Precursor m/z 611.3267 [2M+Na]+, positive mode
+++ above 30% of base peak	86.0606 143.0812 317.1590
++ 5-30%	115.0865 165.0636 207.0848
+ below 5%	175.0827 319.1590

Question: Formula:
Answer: C14H22N4O3
Question: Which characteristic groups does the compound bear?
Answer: amide; tertiary amine; morpholine
Question: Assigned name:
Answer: 4-[(5-cyclohexyl-1,2,4-oxadiazol-3-yl)methyl]morpholine-3-carboxamide
Question: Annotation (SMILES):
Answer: NC(=O)C1COCCN1Cc1noc(C2CCCCC2)n1
Question: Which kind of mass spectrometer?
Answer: Bruker timsTOF Pro 2
Question: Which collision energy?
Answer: 60 eV
Question: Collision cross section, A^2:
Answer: 239.0
